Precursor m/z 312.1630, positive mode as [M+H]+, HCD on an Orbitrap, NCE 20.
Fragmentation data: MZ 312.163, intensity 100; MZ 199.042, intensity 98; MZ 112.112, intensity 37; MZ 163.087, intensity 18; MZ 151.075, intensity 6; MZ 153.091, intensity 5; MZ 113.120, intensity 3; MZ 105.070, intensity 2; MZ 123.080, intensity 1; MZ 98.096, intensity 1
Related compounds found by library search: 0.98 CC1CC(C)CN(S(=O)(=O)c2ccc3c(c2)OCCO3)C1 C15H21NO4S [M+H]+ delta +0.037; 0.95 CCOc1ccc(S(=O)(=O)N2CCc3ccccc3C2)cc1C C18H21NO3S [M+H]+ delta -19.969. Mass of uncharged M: 311.1555. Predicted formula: C16H25NO3S. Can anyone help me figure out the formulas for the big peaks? 199.042 C9H11O3S+; 112.112 C7H14N+. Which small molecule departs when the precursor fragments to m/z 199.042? C7H15N. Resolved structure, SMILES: COc1c(C)cc(S(=O)(=O)N2CC(C)CC(C)C2)cc1C.
